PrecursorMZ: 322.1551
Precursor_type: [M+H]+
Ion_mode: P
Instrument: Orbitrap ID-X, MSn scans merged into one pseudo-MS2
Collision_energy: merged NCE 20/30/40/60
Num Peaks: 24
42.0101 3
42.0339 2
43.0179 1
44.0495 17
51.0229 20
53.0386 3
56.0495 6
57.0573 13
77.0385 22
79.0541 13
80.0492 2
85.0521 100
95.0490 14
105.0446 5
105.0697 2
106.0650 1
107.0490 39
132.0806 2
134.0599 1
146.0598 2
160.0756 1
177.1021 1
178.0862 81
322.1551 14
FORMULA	C19H19N3O2
SMILES	O=C(COc1ccccc1)NCCn1cc(-c2ccccc2)cn1
